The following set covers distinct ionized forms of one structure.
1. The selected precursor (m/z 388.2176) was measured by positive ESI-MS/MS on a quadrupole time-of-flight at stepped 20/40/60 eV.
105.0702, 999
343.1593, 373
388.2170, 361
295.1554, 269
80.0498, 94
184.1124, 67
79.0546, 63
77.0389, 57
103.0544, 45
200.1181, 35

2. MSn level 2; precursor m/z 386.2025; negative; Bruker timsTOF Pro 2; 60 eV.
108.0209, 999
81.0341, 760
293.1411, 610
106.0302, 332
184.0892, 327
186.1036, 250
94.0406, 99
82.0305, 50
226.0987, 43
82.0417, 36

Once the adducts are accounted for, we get 387.2103 from 388.2176 as [M+H]+; 387.2098 from 386.2025 as [M-H]-.
{"formula": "C20H29N5OS", "fragments": "from the [M-H]- precursor, 293.1411 C17H17N4O-, 186.1036 C11H12N3-, 184.0892 C11H10N3-, 108.0209 C4H2N3O-, 94.0406 C4H4N3-", "smiles": "Cc1cccc(Cn2[nH]ccc2=NC(=O)CN2CC(SC)C(N(C)C)C2)c1"}
